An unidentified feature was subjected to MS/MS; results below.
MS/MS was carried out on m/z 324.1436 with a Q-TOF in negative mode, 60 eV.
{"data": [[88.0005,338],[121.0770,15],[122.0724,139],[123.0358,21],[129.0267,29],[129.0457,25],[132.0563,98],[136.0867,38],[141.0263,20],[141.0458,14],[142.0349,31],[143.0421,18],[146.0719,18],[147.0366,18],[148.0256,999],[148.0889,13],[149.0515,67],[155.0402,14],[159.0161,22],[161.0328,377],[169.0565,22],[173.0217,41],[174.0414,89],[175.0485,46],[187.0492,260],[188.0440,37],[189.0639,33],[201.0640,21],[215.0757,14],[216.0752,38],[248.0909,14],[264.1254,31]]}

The [M-H]- assignment implies a neutral mass of 324.1436 + 1.0073 = 325.1509 Da.
Searched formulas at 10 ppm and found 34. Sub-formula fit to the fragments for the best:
C15H18F3N5 -1.7 ppm, 98%
C10H24FN7S2 -3.0 ppm, 78%
C12H19N7O4 +3.2 ppm, 79%
C14H25F2NO3S -4.4 ppm, 89%
C17H19N5O2 -9.2 ppm, 78%
The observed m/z 136.0867 matches C7H10N3-, which is contained in C15H18F3N5 and absent from C14H25F2NO3S.
Preferred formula C15H18F3N5 -- -1.7 ppm, RDBE 8, strongest fragment support.
Assign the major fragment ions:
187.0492 C8H6F3N2-, loss of C7H11N3
174.0414 C7H5F3N2-, loss of C8H12N3
161.0328 C6H4F3N2-, loss of C9H13N3
149.0515 C8H6FN2-, loss of C7H11F2N3
148.0256 C5H3F3N2-, loss of C10H14N3
132.0563 C7H6N3-, loss of C8H11F3N2
122.0724 C6H8N3-, loss of C9H9F3N2
Proposed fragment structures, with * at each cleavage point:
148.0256 *C(*)c1ncc(C(F)(F)F)[nH]1
122.0724 *N(*)c1nc(C)cnc1C
Match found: C15H18F3N5 / Cc1cnc(C)c(N2CCCC(c3ncc(C(F)(F)F)[nH]3)C2)n1
